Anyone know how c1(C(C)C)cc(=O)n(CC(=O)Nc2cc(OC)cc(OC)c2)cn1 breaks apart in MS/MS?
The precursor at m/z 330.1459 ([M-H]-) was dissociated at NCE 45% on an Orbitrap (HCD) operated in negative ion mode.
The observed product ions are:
164.0346 3 C8H6NO3-
151.0866 38 C8H11N2O-
137.0710 41 C7H9N2O-
83.0242 5
82.0165 100
41.9980 2 CNO-
